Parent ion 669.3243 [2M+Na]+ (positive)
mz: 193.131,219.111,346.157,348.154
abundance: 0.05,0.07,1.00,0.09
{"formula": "C16H25N3O2S", "smiles": "Cc1ccc(CNC(=O)NCCC(=O)NC2CCCCC2)s1", "instrument": "Bruker timsTOF Pro 2", "collision_energy": "60 eV", "ccs": "258.7"}
